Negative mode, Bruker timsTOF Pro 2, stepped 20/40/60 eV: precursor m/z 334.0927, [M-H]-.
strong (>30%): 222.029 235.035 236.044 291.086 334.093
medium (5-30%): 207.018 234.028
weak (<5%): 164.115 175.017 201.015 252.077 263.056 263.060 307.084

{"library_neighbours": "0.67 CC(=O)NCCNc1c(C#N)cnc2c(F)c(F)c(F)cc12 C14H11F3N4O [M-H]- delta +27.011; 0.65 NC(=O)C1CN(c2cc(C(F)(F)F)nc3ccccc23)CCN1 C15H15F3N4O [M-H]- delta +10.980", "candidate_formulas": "C15H12F3N5O (+1.7 ppm), C17H21NO2S2 (-4.2 ppm), C9H14F5N5O3 (-5.1 ppm), C11H23ClFNO5S (+9.0 ppm); 71 CHNOPSFCl formulas within 10 ppm", "formula": "C15H12F3N5O", "fragments": "291.086 C14H10F3N4-; 236.044 C11H5F3N3-; 222.029 C10H3F3N3-", "neutral_losses": "CHNO (isocyanic acid) to 291.086", "smiles": "N#Cc1cnc2c(F)c(F)c(F)cc2c1N1CCNC(C(N)=O)C1", "name": "4-(3-cyano-6,7,8-trifluoroquinolin-4-yl)piperazine-2-carboxamide"}
